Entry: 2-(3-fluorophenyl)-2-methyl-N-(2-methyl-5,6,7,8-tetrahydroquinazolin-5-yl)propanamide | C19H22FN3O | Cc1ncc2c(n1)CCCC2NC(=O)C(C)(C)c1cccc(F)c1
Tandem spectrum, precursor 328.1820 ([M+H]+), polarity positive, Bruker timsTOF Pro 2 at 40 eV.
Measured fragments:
+ (≤ 5 %): 109.0452, 118.0658 | ++ (5–30 %): 79.0549, 106.0656, 137.0764, 145.0764 | +++ (> 30 %): 147.0922
Ion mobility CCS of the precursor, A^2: 176.9
